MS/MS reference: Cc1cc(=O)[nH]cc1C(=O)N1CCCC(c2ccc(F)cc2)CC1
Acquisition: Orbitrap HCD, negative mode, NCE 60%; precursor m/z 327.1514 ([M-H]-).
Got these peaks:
TALL (>30%) | 107.037 [C6H5NO-] 108.045 [C6H6NO-] 327.152 [C19H20FN2O2-]
MEDIUM (5-30%) | 41.998 [CNO-] 66.034 [C4H4N-] 123.032 [C6H5NO2-] 124.040 [C6H6NO2-] 134.024 [C7H4NO2-] 135.032 [C7H5NO2-] 136.040 [C7H6NO2-] 163.051 [C8H7N2O2-] 191.082 [C10H11N2O2-]
SHORT (<5%) | 65.003 [C4HO-] 133.040 [C7H5N2O-] 136.076 149.035 [C7H5N2O2-]
